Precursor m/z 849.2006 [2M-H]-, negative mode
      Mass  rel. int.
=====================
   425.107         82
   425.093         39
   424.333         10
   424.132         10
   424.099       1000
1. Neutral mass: 425.1045
2. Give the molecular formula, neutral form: C21H19N3O5S
3. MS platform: Bruker timsTOF Pro 2
4. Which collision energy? 20 eV
5. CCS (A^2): 287.4
